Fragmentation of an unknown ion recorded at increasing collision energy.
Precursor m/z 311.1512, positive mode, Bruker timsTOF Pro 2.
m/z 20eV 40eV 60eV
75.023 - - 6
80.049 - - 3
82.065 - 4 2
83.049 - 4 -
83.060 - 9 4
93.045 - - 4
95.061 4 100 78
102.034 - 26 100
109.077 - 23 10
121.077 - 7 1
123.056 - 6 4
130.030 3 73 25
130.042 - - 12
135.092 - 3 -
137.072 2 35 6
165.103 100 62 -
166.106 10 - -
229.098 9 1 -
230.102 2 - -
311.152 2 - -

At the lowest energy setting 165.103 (C9H13N2O+) is the base peak; at the highest, 102.034 (C7H4N+) is.
adduct	[M+H]+
fragments	165.103 C9H13N2O+, 137.072 C7H9N2O+, 130.042 C7H4N3+, 130.030 C8H4NO+, 109.077 C6H9N2+, 102.034 C7H4N+, 95.061 C5H7N2+
formula	C17H18N4O2
smiles	Cn1cc(C2OCCCC2NC(=O)c2ccc(C#N)cc2)cn1
name	4-cyano-N-[(2R,3S)-2-(1-methyl-1H-pyrazol-4-yl)oxan-3-yl]benzamide
